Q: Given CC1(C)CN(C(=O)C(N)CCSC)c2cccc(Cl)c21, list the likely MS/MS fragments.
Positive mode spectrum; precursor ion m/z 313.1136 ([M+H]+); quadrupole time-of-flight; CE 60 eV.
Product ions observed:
140.0265	100
182.0737	13
131.0727	9
130.0652	8
166.0424	8
132.0809	8
104.0518	5
145.0892	5
192.0576	4
154.0433	4
117.0582	3
127.0191	3
